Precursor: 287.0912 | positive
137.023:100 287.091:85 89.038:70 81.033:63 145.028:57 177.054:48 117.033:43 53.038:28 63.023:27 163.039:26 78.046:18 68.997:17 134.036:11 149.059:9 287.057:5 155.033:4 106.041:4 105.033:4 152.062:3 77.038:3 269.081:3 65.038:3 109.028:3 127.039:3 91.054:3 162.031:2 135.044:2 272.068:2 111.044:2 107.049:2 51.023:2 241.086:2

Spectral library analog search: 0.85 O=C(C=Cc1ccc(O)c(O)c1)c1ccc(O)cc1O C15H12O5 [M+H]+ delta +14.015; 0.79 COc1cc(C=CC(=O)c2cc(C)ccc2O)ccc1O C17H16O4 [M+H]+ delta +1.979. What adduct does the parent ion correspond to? [M+H]+. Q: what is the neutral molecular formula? C16H14O5. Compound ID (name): Homobutein. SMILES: COc1cc(C=CC(=O)c2ccc(O)cc2O)ccc1O. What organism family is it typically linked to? Fabaceae. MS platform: Orbitrap ID-X, MSn scans merged into one pseudo-MS2. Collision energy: NCE 20/30/40/60 merged.
